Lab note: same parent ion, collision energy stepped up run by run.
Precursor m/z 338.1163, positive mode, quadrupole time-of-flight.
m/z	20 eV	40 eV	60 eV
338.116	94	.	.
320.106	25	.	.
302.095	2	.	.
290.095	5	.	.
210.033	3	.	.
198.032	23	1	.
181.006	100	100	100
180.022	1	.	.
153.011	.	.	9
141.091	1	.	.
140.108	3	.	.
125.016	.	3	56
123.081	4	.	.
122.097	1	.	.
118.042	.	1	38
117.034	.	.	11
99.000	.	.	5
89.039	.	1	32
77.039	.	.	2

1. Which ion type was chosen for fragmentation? [M+H]+
2. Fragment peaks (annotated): 320.106 C17H19ClNO3+; 198.032 C9H9ClNO2+; 181.006 C9H6ClO2+; 125.016 C7H6Cl+; 117.034 C8H5O+; 89.039 C7H5+
3. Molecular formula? C17H20ClNO4
4. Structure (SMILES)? O=C(NC1CC(O)C12CCOCC2)c1cc(Cl)cc2c1OCC2
5. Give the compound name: 5-chloro-N-[(1R,3R)-3-hydroxy-7-oxaspiro[3.5]nonan-1-yl]-2,3-dihydro-1-benzofuran-7-carboxamide
